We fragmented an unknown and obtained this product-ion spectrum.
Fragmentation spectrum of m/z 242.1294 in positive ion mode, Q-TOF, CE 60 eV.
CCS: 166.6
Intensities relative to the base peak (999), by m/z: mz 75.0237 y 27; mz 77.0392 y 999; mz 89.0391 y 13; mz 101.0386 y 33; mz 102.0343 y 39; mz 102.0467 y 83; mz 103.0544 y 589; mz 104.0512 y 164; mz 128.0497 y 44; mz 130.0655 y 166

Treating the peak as [M+H]+ leaves a neutral of 242.1294 - 1.0073 = 241.1221 Da.
Accurate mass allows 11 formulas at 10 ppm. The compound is C14H15N3O (+2.5 ppm, 9 rings plus double bonds).
Product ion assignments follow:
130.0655 C9H8N+, loss of C5H8N2O
128.0497 C9H6N+, loss of C5H10N2O
104.0512 C7H6N+, loss of C7H10N2O
103.0544 C8H7+, loss of C6H9N3O
102.0467 C8H6+, loss of C6H10N3O
102.0343 C7H4N+, loss of C7H12N2O
101.0386 C8H5+, loss of C6H11N3O
77.0392 C6H5+, loss of C8H11N3O; phenyl
Substructures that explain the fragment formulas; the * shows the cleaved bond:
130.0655 *Cc1ccc(C#N)c(C)c1
128.0497 *Cc1ccc(C#N)c(C)c1
104.0512 *c1ccc(C#N)c(*)c1
103.0544 *Cc1ccc(*)c(C)c1
With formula C14H15N3O, the structure that explains the spectrum is Cc1cc(CNCc2ccc(C#N)c(C)c2)on1.
